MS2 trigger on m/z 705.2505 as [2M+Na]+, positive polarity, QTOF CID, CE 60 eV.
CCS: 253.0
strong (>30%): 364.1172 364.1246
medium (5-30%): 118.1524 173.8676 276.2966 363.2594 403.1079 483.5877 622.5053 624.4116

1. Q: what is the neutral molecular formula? C16H23NO5S
